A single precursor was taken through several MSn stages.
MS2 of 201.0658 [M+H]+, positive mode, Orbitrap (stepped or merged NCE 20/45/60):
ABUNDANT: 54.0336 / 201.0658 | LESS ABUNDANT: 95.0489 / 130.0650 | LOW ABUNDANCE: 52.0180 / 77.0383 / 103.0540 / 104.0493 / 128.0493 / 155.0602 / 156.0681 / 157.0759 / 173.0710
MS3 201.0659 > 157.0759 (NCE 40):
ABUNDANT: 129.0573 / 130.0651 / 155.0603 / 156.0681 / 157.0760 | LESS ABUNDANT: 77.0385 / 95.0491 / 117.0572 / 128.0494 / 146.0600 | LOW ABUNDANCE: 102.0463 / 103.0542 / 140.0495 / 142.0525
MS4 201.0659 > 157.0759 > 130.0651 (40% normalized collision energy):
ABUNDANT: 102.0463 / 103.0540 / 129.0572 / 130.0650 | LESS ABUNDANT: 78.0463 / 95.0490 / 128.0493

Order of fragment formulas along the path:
C11H9N2O2+ -(CO2)-> C10H9N2+ -(CHN)-> C9H8N+
Formula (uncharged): C11H8N2O2. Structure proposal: O=C(O)c1cnnc(-c2ccccc2)c1.
